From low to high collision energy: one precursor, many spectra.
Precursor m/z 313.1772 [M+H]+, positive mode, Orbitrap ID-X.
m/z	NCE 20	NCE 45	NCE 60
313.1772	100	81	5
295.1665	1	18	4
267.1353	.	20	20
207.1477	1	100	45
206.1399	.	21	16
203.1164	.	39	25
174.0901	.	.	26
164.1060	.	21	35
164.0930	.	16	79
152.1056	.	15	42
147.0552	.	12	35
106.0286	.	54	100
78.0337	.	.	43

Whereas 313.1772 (C16H21N6O+) is the most intense fragment under gentle conditions, 106.0286 (C6H4NO+) prevails under harsh ones.
{"fragments": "295.1665 C16H19N6+; 267.1353 C14H15N6+; 207.1477 C10H17N5+; 206.1399 C10H16N5+; 203.1164 C10H13N5+; 174.0901 C9H10N4+; 164.0930 C7H10N5+; 152.1056 C7H12N4+", "formula": "C16H20N6O", "smiles": "CN(C)c1nc(N2CCCC2)ncc1NC(=O)c1cccnc1"}
